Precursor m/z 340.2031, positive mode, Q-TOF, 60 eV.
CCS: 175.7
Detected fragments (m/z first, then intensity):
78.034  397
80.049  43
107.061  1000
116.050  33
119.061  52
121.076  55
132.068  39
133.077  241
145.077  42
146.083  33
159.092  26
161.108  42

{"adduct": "[M+H]+", "formula": "C20H25N3O2", "smiles": "Cc1ccccc1OCC(=O)N(C)C1CCN(c2ccccn2)CC1"}
